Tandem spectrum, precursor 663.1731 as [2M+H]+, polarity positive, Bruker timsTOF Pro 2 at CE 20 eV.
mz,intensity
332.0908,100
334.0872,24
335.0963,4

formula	C15H14ClN5O2
fragments	332.0908 C15H15ClN5O2+
